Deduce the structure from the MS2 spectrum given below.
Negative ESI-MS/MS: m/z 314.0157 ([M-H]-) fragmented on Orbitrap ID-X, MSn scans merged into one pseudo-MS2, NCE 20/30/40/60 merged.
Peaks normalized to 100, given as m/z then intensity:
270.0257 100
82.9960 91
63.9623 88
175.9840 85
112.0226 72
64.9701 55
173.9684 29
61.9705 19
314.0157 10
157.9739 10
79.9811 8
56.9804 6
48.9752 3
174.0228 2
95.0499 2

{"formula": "C12H13NO5S2", "smiles": "Cc1oc(C)c(S(=O)(=O)NCc2ccsc2)c1C(=O)O"}
